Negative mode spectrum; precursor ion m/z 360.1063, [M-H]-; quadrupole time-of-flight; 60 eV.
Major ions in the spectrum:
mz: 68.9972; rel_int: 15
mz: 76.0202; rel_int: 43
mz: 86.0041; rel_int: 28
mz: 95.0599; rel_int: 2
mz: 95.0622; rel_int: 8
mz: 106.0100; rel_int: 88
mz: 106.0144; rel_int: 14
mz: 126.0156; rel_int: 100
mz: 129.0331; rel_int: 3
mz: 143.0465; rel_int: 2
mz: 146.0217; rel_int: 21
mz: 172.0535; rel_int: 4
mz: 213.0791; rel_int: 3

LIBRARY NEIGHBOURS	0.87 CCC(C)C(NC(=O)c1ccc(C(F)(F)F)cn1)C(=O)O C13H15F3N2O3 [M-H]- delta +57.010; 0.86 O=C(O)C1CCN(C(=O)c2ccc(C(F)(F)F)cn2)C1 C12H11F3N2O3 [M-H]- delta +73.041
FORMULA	C17H14F3N5O
NAME	N-[6-(3,5-dimethyl-1H-pyrazol-1-yl)pyridin-3-yl]-5-(trifluoromethyl)pyridine-2-carboxamide
SMILES	Cc1cc(C)n(-c2ccc(NC(=O)c3ccc(C(F)(F)F)cn3)cn2)n1
